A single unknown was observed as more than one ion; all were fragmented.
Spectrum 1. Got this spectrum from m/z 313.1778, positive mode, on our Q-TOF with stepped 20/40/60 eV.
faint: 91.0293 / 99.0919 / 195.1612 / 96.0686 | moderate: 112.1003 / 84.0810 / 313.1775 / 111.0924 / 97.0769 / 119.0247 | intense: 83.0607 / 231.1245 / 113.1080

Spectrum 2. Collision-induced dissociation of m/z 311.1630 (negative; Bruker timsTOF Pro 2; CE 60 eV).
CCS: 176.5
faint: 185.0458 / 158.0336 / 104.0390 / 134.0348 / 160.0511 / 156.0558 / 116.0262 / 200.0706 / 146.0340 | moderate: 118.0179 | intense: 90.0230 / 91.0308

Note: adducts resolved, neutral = 312.1705 from 313.1778 as [M+H]+; 312.1703 from 311.1630 as [M-H]-.
Give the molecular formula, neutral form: C16H20N6O. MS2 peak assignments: from the [M+H]+ precursor, 231.1245 C12H15N4O+, 113.1080 C6H13N2+, 112.1003 C6H12N2+, 84.0810 C5H10N+, 83.0607 C4H7N2+. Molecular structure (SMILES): CCN1CCN(C(=O)c2cc(C#N)c[nH]2)CC1c1nccn1C.
